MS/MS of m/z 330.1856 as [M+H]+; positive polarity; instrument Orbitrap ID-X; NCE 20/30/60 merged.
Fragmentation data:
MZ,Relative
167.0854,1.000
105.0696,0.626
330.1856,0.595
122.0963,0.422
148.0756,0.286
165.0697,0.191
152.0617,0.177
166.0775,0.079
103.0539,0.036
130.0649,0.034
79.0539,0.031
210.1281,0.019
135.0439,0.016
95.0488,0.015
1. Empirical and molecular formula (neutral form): C23H23NO
2. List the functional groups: amide; benzene ring
3. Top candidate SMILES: O=C(CC(c1ccccc1)c1ccccc1)NCCc1ccccc1
